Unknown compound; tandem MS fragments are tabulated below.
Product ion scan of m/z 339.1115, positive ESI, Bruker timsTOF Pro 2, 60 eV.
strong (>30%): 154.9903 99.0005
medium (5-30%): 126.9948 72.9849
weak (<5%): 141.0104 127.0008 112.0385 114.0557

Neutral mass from [M+H]+: 339.1115 - 1.0073 = 338.1042 Da.
83 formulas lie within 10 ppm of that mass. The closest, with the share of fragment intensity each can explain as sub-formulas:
C14H18N4O4S -1.9 ppm, 100%
C16H19ClN2O4 +2.6 ppm, 100%
C15H19N2O5P +3.2 ppm, 100%
The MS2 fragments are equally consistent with C16H19ClN2O4 and with C14H18N4O4S; C16H19ClN2O4 is the formula (+2.6 ppm, RDBE 8).
Key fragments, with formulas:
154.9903 C7H4ClO2+, loss of C9H16N2O2
126.9948 C6H4ClO+, loss of C10H16N2O3
99.0005 C5H4Cl+, loss of C11H16N2O4
Cleaved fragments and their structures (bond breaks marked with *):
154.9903 *Oc1ccc(C(*)=O)c(Cl)c1
126.9948 *Oc1ccc(*)c(Cl)c1
Taken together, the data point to 2-[2-chloro-4-(propan-2-yloxy)benzoyl]-7-methyl-5-oxa-2,7-diazaspiro[3.4]octan-6-one (C16H19ClN2O4; CC(C)Oc1ccc(C(=O)N2CC3(CN(C)C(=O)O3)C2)c(Cl)c1).
